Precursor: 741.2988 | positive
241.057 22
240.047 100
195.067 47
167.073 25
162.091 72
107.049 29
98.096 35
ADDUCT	[M+H]+
FORMULA	C37H48N4O8S2
FRAGMENTS	162.091 C10H12NO+; 107.049 C7H7O+; 98.096 C6H12N+
CLASS	Organic acids and derivatives > Carboxylic acids and derivatives > Amino acids, peptides, and analogues
SMILES	c1ccccc1N1CC(CCCC)(CCCC)NS(=O)(=O)c2cc(OCC(=O)NC(C(=O)NC(CC)C(=O)O)c3ccc(O)cc3)c(SC)cc21
NAME	Odevixibat
INSTRUMENT	Orbitrap ID-X
COLLISION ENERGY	NCE 60
